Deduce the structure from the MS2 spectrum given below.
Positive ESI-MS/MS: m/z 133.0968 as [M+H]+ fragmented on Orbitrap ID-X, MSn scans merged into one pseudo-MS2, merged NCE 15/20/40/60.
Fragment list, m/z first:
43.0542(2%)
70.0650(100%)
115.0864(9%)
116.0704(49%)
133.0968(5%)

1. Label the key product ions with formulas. 116.0704 C5H10NO2+; 115.0864 C5H11N2O+; 70.0650 C4H8N+
2. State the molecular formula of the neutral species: C5H12N2O2
3. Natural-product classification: Amino acids and Peptides / Small peptides
4. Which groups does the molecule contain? carboxylic acid, primary amine
5. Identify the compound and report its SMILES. NCCCC(N)C(=O)O
6. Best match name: L-ornithine
7. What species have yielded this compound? Caenorhabditis elegans, Homo sapiens and 7 more
